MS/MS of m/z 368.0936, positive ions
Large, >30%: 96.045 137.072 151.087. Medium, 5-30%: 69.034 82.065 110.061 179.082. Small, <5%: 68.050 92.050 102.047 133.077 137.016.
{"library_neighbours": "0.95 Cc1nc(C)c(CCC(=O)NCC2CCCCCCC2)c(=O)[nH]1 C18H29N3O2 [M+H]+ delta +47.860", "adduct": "[M+H]+", "formula": "C17H19Cl2N3O2", "fragments": "179.082 C9H11N2O2+, 151.087 C8H11N2O+, 137.072 C7H9N2O+, 137.016 C8H6Cl+, 96.045 C5H6NO+, 82.065 C5H8N+, 69.034 C4H5O+, 68.050 C4H6N+", "smiles": "C(Cc1c(C)nc(C)[nH]c1=O)C(=O)NCCc1ccc(Cl)cc1Cl", "instrument": "Bruker timsTOF Pro 2", "collision_energy": "60 eV", "ccs": "173.2"}
